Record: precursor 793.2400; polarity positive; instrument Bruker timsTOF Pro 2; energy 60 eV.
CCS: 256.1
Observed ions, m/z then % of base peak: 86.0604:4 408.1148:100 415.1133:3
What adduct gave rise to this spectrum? [2M+Na]+
What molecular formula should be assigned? C17H18F3N3O4
Which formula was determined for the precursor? C34H36F6N6NaO8+
Determine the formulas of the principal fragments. 86.0604 C4H8NO+
Rings/DBs: 9
Candidate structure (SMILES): Cc1nc(C2COCCN2C(=O)Cc2cccc(OCC(F)(F)F)c2)no1
